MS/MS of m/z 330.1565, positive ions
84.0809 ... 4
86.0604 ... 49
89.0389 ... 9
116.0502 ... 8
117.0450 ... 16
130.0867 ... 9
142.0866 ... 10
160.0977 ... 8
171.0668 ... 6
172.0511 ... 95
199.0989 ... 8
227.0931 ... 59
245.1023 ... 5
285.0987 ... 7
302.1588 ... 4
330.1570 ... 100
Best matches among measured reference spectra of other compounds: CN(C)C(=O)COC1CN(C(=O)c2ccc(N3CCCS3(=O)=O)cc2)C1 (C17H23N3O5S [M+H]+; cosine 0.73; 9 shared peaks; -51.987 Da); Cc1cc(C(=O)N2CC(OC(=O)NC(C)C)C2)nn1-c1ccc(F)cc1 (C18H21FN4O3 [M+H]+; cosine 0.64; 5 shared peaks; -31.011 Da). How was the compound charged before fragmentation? [M+H]+. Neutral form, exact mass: 329.1488. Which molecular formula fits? C16H19N5O3. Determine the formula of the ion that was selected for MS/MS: C16H20N5O3+. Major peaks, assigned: 285.0987 C14H13N4O3+, 227.0931 C12H11N4O+, 199.0989 C11H11N4+, 172.0511 C9H6N3O+, 171.0668 C9H7N4+, 142.0866 C7H12NO2+, 130.0867 C6H12NO2+, 86.0604 C4H8NO+. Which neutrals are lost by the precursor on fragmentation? C2H7N (dimethylamine or ethylamine) to 285.0987. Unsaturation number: 10. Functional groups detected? amide, benzene ring. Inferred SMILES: CN(C)C(=O)COC1CN(C(=O)c2cnn(-c3ccccc3)n2)C1. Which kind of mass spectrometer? Bruker timsTOF Pro 2. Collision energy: 20/40/60 eV combined. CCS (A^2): 179.8.
